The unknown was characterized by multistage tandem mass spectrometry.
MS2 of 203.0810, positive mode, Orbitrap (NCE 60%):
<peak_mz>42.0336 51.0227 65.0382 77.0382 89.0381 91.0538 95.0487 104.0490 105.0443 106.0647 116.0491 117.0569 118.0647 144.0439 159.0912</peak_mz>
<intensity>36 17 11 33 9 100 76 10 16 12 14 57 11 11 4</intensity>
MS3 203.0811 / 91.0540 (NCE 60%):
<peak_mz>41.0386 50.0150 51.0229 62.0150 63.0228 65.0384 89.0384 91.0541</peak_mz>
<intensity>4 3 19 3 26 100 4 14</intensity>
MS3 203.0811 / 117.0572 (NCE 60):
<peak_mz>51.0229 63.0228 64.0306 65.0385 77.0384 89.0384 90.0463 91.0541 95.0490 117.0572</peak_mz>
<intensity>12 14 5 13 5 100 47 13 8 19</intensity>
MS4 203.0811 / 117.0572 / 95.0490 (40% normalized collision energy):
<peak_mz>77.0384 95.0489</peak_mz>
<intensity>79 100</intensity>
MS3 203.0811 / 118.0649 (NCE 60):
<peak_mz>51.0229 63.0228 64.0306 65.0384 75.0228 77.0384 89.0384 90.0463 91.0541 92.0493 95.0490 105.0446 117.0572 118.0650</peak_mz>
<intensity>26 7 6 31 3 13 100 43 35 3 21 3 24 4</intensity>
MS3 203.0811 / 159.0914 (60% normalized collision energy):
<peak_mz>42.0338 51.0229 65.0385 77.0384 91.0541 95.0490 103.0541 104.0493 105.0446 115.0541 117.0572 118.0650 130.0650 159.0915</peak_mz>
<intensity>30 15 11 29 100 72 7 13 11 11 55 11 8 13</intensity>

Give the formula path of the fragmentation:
C11H11N2O2+, minus CO2 gives C10H11N2+
State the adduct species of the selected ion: [M+H]+. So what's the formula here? C11H10N2O2. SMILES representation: Cc1nn(-c2ccccc2)cc1C(=O)O.
